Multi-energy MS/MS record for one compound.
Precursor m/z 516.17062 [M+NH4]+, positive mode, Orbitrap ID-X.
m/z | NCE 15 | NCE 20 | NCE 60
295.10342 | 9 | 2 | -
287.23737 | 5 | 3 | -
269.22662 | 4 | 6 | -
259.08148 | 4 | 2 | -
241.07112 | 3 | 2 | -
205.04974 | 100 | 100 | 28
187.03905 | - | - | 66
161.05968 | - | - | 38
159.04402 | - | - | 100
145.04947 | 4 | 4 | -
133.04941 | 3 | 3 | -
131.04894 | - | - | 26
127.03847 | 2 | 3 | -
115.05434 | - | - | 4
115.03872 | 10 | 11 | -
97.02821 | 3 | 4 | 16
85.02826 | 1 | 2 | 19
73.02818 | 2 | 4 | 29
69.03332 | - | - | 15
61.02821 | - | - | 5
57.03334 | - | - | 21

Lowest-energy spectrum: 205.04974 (C11H9O4+) on top. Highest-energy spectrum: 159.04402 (C10H7O2+) on top.
1. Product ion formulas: 205.04974 C11H9O4+, 187.03905 C11H7O3+, 161.05968 C10H9O2+, 159.04402 C10H7O2+, 131.04894 C9H7O+, 115.03872 C5H7O3+, 97.02821 C5H5O2+, 85.02826 C4H5O2+
2. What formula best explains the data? C22H26O13
3. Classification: Carbohydrates and carbohydrate conjugates
4. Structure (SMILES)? O=C(O)c1cc(OC2OC(COC3OCC(O)C(O)C3O)C(O)C(O)C2O)c2ccccc2c1O
